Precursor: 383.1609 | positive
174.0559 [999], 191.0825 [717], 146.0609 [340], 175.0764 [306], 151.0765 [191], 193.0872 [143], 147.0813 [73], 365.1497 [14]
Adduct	[M+H]+
Formula	C21H22N2O5
Fragments	191.0825 C10H11N2O2+, 174.0559 C10H8NO2+, 146.0609 C9H8NO+
Rdbe	12
Smiles	COc1cccc(C(C)(CC(=O)O)NC(=O)CN2Cc3ccccc3C2=O)c1
Instrument	Bruker timsTOF Pro 2
Collision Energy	20 eV
Ccs	192.5
